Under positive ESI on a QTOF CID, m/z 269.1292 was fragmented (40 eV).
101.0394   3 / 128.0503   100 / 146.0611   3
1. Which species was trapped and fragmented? [M+H]+
2. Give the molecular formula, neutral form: C16H16N2O2
3. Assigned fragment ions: 128.0503 C9H6N+
4. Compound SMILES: c1(C(=O)N2CC(O)C3(CC3)C2)nccc2ccccc12
